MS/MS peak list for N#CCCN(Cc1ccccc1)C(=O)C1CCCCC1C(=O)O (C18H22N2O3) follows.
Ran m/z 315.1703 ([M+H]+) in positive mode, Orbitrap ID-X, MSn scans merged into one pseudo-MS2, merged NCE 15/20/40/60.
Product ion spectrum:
# strong (30-100%)
91.054	297.160
# medium (5-30%)
65.039	161.108
# weak (0-5%)
81.070	315.171
